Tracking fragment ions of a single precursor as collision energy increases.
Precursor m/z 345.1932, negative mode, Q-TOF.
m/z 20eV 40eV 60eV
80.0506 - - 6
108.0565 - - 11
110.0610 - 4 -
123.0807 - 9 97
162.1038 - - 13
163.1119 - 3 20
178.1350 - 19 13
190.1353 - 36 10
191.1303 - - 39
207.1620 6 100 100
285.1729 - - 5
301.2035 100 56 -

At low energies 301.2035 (C17H25N4O-) dominates the spectrum; 207.1620 (C11H19N4-) does so at high energies.
adduct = [M-H]-
formula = C18H26N4O3
smiles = CC(C)c1nc(CC2CCN(C(=O)C3(C(=O)O)CC=CC3)CC2)n[nH]1
name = 1-(4-{[5-(propan-2-yl)-1H-1,2,4-triazol-3-yl]methyl}piperidine-1-carbonyl)cyclopent-3-ene-1-carboxylic acid
